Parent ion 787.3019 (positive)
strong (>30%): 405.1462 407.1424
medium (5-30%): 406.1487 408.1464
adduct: [2M+Na]+
formula: C21H23ClN4O
instrument: Bruker timsTOF Pro 2
collision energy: 40 eV
ccs: 273.7
